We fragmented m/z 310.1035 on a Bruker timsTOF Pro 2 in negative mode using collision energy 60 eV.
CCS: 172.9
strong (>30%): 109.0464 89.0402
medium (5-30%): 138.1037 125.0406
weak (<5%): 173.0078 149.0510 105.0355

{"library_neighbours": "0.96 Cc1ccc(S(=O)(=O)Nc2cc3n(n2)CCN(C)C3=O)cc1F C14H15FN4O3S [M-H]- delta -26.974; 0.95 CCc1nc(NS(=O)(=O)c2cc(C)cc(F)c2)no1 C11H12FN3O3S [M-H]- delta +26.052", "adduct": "[M-H]-", "candidate_formulas": "C14H18FN3O2S (+1.3 ppm), C16H16F3NO2 (-8.2 ppm), C11H20Cl2FN5 (+9.0 ppm), C8H18ClF4N5O (-9.1 ppm), C10H14FN9S (+9.9 ppm); 39 CHNOPSFCl formulas within 10 ppm", "formula": "C14H18FN3O2S", "precursor_ion": "C14H17FN3O2S-", "rdbe": "7", "groups": "sulfonamide, benzene ring, pyrazole, aryl fluoride", "smiles": "CCCCc1cc(NS(=O)(=O)c2cc(C)cc(F)c2)[nH]n1", "name": "N-(3-butyl-1H-pyrazol-5-yl)-3-fluoro-5-methylbenzene-1-sulfonamide"}
